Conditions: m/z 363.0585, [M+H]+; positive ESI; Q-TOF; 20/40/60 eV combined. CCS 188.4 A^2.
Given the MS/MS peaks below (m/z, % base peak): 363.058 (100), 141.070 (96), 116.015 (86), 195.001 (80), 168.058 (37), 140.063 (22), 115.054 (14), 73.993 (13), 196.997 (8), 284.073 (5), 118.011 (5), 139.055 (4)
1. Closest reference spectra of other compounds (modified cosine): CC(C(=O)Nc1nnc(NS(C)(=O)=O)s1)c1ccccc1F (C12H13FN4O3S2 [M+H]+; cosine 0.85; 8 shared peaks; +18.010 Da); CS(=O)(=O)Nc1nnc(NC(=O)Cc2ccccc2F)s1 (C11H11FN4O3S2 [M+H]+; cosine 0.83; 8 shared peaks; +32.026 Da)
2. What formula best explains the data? C15H14N4O3S2
3. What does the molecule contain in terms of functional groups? amide; sulfonamide; benzene ring
4. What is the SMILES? CS(=O)(=O)Nc1nnc(NC(=O)Cc2ccc3ccccc3c2)s1
